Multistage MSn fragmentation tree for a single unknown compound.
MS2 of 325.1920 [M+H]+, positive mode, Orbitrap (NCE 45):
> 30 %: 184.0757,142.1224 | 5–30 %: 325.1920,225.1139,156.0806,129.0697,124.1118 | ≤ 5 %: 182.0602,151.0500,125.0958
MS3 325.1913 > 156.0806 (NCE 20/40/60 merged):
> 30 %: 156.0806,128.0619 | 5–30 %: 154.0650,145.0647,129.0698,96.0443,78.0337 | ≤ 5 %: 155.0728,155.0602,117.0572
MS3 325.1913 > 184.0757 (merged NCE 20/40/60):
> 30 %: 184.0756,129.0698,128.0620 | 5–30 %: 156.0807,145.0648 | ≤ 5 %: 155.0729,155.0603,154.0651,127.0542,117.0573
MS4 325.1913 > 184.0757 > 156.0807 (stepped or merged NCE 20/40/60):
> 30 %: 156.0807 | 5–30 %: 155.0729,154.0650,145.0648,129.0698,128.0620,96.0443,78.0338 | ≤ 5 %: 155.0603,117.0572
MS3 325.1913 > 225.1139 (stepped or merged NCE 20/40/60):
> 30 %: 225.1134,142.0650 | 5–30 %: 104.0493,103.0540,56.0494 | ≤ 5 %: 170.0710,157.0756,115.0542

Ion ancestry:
C20H25N2O2+ -(C9H15NO2)-> C11H10N+
C20H25N2O2+ -(C8H15NO)-> C12H10NO+ -(CO)-> C11H10N+
Formula	C20H24N2O2
Smiles	CCC1(CO)CCN(C(=O)c2cncc(-c3ccccc3)c2)CC1
